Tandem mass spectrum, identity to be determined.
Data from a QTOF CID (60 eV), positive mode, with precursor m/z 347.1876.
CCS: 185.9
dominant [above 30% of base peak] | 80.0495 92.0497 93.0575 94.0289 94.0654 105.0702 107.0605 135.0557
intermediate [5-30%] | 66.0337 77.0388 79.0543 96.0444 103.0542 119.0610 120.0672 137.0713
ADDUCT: [M+H]+
FORMULA: C21H22N4O
SMILES: Cc1ncc(C(=O)N(CCc2ccccc2)Cc2cccnc2)c(C)n1
